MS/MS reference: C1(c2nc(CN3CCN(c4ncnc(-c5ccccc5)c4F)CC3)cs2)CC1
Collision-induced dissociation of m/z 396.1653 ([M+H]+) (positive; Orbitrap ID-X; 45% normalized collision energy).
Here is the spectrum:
abundant, 30-100%:
138.0368 [C7H8NS+]
less abundant, 5-30%:
70.9946 216.0931 [C12H11FN3+]
low abundance, 0-5%:
68.0491 [C4H6N+]
